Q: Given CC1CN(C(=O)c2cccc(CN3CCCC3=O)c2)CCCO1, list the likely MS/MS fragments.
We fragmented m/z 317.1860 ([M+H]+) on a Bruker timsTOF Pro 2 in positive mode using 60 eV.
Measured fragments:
strong (>30%): 91.0549 98.0608 119.0499
medium (5-30%): 70.0654 106.0658 117.0580 118.0657 129.0698 130.0662 131.0734 146.0968 174.0920
weak (<5%): 65.0390 69.0337 105.0341 107.0496 117.0704 132.0812
CCS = 174.6
